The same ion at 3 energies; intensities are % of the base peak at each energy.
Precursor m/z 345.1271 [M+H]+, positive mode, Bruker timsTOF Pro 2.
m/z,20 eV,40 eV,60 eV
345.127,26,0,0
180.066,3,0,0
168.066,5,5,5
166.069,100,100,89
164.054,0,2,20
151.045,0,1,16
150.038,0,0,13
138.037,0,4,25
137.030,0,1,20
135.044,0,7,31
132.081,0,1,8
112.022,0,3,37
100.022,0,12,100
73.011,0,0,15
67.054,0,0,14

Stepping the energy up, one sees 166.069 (C9H12NS+) lose its lead to 100.022 (C4H6NS+).
Which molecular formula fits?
C18H20N2O3S
In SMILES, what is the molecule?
Cc1csc(C2(NC(=O)Cc3ccc4c(c3)OCO4)CCCC2)n1
Name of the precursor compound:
2-(1,3-dioxaindan-5-yl)-N-[1-(4-methyl-1,3-thiazol-2-yl)cyclopentyl]acetamide
